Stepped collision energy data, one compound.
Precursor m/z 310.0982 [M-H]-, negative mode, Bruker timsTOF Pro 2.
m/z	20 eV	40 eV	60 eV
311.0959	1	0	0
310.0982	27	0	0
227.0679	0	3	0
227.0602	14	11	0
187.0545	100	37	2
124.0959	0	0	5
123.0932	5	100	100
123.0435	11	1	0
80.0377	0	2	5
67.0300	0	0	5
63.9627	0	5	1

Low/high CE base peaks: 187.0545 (C7H11N2O2S-) / 123.0932 (C7H11N2-).
formula: C12H17N5O3S
smiles: CC(C)Cn1cnc(S(=O)(=O)Nc2noc(C3CC3)n2)c1
name: N-(5-cyclopropyl-1,2,4-oxadiazol-3-yl)-1-(2-methylpropyl)-1H-imidazole-4-sulfonamide
